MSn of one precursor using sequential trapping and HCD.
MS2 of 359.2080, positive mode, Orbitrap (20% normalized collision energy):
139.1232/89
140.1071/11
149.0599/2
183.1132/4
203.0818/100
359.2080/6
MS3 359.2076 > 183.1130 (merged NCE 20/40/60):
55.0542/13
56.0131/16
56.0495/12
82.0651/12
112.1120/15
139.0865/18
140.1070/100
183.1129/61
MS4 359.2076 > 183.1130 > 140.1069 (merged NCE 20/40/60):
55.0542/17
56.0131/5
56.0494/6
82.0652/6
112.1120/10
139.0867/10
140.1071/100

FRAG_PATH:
C19H27N4O3+ -(C10H12N2O)-> C9H15N2O2+ -(CHNO)-> C8H14NO+
Q: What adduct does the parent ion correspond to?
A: [M+H]+
Q: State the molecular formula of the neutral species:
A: C19H26N4O3
Q: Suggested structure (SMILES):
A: c1(C(=O)NCC(C)N2CCCCC2=O)ccc2c(c1)NC(=O)CCN2C
Q: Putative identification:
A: 1-methyl-4-oxo-N-[2-(2-oxopiperidin-1-yl)propyl]-2,3,4,5-tetrahydro-1H-1,5-benzodiazepine-7-carboxamide
